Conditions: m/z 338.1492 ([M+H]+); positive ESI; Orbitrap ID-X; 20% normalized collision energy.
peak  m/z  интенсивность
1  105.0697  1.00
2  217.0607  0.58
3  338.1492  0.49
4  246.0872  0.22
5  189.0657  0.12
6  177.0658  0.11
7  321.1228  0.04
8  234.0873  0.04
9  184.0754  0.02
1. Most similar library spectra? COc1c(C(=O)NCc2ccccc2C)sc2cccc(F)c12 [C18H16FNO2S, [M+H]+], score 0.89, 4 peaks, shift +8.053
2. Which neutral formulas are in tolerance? C11H23N5O5S (-0.2 ppm), C19H19N3O3 (-2.1 ppm), C9H20ClF4N7 (+4.3 ppm); 25 CHNOPSFCl formulas within 5 ppm
3. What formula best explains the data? C19H19N3O3
4. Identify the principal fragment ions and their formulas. 246.0872 C12H12N3O3+; 217.0607 C11H9N2O3+; 189.0657 C10H9N2O2+; 177.0658 C9H9N2O2+; 105.0697 C8H9+
5. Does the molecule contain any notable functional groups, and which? amide, benzene ring, pyridine, pyrimidine
6. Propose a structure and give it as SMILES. Cc1ccc(CNC(=O)COc2cc(=O)n3cccc(C)c3n2)cc1
